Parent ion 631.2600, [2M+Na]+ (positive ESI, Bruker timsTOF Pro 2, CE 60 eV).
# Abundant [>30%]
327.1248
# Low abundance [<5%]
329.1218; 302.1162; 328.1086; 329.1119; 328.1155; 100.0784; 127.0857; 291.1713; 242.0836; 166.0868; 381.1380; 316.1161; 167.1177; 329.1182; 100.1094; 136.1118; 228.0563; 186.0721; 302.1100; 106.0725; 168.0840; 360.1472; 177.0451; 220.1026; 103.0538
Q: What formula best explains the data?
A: C15H20N4OS
Q: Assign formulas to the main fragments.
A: 327.1248 C15H20N4NaOS+
Q: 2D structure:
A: c1cc(CC)sc1C(=O)N1CCC(c2nncn2C)CC1
